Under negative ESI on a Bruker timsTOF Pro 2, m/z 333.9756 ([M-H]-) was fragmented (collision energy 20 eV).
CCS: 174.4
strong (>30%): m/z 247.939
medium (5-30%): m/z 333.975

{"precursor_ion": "C11H13BrNO4S-", "formula": "C11H14BrNO4S", "smiles": "Cc1ccc(Br)cc1S(=O)(=O)NCC(C)C(=O)O", "name": "3-(5-bromo-2-methylbenzenesulfonamido)-2-methylpropanoic acid"}
